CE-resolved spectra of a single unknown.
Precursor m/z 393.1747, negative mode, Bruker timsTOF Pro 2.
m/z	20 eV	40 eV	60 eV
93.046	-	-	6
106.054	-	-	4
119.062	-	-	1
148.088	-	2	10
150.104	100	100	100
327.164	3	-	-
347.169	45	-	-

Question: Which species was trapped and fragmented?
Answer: [M+HCOO]-
Question: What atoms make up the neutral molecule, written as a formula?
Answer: C18H22F2N4O
Question: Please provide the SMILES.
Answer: C1CC(c2c[nH]cn2)CCN1C(=O)NCC(C)c1ccc(F)cc1F
